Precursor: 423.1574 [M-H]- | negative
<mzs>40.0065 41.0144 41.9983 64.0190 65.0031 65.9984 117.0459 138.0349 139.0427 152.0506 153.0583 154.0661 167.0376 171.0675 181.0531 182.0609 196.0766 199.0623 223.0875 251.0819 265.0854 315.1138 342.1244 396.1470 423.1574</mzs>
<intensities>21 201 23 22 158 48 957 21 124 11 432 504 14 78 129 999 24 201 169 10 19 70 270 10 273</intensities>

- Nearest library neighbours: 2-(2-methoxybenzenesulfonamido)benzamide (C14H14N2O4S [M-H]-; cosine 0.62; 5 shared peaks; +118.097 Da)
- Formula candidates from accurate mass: C24H20N6O2 (-0.2 ppm), C22H29ClO6 (-1.4 ppm), C29H25FS (-3.4 ppm); 93 CHNOPSFCl formulas within 5 ppm
- Elemental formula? C24H20N6O2
- Give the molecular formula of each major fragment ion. 223.0875 C14H11N2O-; 199.0623 C10H7N4O-; 117.0459 C7H5N2-
- Substructure-indicative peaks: 41.9983 = cyanate
- RDBE: 18
- Structure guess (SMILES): c1cc(C)ccc1-c1cc(C(=O)NCc2nncn2-c2ccccc2)c2c(C)noc2n1
- Instrument: Orbitrap ID-X, MSn scans merged into one pseudo-MS2
- Which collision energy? stepped or merged NCE 20/30/40/60
